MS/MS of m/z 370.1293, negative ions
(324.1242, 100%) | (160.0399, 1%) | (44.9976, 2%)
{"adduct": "[M+HCOO]-", "formula": "C19H19NO4", "neutral_losses": "CH2O2 (formic acid from the adduct) to 324.1242", "smiles": "COc1ccc(CCNc2cc(=O)oc3ccccc23)cc1OC", "instrument": "Orbitrap ID-X", "collision_energy": "NCE 20"}
